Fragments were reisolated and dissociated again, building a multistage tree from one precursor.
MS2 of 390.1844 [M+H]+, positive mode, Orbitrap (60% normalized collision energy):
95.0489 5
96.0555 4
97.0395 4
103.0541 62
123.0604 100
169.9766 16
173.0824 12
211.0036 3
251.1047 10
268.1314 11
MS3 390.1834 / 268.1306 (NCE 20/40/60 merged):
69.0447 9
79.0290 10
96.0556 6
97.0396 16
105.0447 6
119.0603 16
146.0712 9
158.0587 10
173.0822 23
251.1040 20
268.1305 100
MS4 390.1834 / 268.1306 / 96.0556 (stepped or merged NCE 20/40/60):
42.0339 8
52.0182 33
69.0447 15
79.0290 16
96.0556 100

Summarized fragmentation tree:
C21H21FN7+, minus C8H7F gives C13H14N7+, minus C9H8N4 gives C4H6N3+
Suggest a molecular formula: C21H20FN7
Write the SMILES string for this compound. CC(Nc1cc(-c2cnn(C)c2)cc(Nc2cnccn2)n1)c1ccc(F)cc1
Compound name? ilginatinib
